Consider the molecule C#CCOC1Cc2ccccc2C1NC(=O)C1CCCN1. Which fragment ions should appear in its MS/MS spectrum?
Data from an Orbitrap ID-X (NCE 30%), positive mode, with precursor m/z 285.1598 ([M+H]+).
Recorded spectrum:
70.0650|1.000 C4H8N+
115.0541|0.038 C9H7+
115.0865|0.221 C5H11N2O+
117.0698|0.039 C9H9+
128.0620|0.326 C10H8+
129.0697|0.289 C10H9+
141.0698|0.051 C11H9+
143.0855|0.242 C11H11+
153.0698|0.962 C12H9+
155.0602|0.029 C10H7N2+
171.0805|0.159 C12H11O+
188.1070|0.052 C12H14NO+
